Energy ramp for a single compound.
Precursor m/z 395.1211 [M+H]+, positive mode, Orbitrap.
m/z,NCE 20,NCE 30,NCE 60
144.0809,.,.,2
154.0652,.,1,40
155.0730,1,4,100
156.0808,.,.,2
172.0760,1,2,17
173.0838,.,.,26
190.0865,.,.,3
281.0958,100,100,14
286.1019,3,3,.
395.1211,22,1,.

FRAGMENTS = 281.0958 C13H17N2O3S+; 173.0838 C11H11NO+; 172.0760 C11H10NO+; 154.0652 C11H8N+
FORMULA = C17H22N4O3S2
SMILES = Cc1cnc(NC(=O)c2cc(S(=O)(=O)N(C)C)ccc2N2CCCC2)s1
